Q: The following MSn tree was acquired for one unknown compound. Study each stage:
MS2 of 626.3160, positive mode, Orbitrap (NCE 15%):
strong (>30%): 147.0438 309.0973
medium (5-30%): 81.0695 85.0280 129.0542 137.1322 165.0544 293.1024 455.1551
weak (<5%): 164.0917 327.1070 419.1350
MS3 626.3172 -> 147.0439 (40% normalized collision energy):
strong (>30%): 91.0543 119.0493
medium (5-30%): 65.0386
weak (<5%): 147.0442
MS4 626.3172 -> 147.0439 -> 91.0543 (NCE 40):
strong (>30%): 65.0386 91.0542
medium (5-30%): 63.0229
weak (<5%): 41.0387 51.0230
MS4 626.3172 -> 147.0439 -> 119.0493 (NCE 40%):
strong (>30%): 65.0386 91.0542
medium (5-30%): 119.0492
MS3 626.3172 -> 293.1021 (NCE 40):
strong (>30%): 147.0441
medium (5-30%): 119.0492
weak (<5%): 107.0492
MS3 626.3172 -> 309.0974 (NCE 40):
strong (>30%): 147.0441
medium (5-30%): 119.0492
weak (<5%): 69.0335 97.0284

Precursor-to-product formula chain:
C31H48NO12+ -(C22H41NO10)-> C9H7O2+ -(C2O2)-> C7H7+
C31H48NO12+ -(C22H41NO10)-> C9H7O2+ -(CO)-> C8H7O+
C31H48NO12+ -(C16H31NO6)-> C15H17O6+
C31H48NO12+ -(C16H31NO5)-> C15H17O7+
{"adduct": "[M+NH4]+", "formula": "C31H44O12", "name": "ligurobustoside C", "smiles": "CC(C)=CCCC(C)=CCOC1OC(CO)C(OC(=O)C=Cc2ccc(O)cc2)C(OC2OC(C)C(O)C(O)C2O)C1O"}
